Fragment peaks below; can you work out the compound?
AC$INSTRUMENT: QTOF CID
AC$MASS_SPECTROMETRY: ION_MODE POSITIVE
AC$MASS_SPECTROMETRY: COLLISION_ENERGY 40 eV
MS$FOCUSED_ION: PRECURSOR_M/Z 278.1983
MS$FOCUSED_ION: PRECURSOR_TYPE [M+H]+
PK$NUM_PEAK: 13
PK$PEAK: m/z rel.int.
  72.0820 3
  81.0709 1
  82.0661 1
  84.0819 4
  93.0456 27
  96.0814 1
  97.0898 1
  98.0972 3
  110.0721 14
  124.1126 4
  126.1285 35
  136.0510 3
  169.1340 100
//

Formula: C14H23N5O
Smiles: CCN1CCC(CNC(=O)NCc2cnccn2)CC1
